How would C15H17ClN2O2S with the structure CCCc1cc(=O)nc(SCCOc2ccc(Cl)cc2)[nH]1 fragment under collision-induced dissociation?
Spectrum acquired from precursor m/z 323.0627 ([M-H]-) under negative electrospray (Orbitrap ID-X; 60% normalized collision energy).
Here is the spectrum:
peaks = {
    41.9980: 2,
    57.9751: 15,
    58.9955: 7,
    126.9949: 100,
    137.0713: 4,
    169.0433: 13,
    195.0587: 4
}
